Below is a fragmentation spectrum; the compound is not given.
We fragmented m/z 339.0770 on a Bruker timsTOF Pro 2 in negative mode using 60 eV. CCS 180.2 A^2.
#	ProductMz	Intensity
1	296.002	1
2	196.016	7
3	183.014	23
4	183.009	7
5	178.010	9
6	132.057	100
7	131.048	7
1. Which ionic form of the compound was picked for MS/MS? [M-H]-
2. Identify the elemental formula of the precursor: C13H15N4O5S-
3. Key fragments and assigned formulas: 132.057 C7H6N3-
4. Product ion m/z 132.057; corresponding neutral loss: C6H9NO5S
5. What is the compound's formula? C13H16N4O5S
6. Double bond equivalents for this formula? 8
7. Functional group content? carboxylic acid; sulfonamide; pyridine; morpholine; pyrazole
8. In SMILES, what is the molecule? Cn1ncc2cc(S(=O)(=O)N3CCOCC3CC(=O)O)cnc21
